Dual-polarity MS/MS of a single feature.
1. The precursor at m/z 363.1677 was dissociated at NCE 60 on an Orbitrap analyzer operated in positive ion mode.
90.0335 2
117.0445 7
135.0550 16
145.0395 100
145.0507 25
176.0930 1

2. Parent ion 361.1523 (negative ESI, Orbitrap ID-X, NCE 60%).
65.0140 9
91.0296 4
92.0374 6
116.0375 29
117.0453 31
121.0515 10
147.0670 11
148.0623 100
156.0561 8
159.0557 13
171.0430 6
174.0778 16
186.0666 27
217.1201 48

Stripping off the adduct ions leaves 362.1604 from 363.1677 as [M+H]+; 362.1596 from 361.1523 as [M-H]-.
Formula	C18H18N8O
Fragments	from the [M+H]+ precursor, 145.0507 C7H5N4+; 145.0395 C8H5N2O+; 117.0445 C7H5N2+
Smiles	Cn1ncc2c(N3CCN(C(=O)c4ccc5nc[nH]c5c4)CC3)ncnc21
